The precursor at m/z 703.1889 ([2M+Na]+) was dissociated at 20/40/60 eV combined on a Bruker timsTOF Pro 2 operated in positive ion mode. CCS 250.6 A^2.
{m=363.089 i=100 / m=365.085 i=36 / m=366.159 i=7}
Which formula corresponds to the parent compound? C16H18ClFN2O3. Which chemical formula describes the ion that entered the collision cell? C32H36Cl2F2N4NaO6+. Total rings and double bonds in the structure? 8.
